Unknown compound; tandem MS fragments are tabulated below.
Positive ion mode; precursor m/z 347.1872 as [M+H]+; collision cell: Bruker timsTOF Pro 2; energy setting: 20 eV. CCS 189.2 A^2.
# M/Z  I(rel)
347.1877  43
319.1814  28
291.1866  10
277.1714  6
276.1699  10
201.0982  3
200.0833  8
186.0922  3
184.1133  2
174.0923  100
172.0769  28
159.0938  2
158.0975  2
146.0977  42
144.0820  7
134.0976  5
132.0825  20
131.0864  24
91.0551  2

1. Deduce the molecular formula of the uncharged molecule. C21H22N4O
2. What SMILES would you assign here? CC1c2ccccc2CCN1C(=O)c1nnn(-c2cccc(C)c2)c1C
3. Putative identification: 1-methyl-2-[5-methyl-1-(3-methylphenyl)-1H-1,2,3-triazole-4-carbonyl]-1,2,3,4-tetrahydroisoquinoline
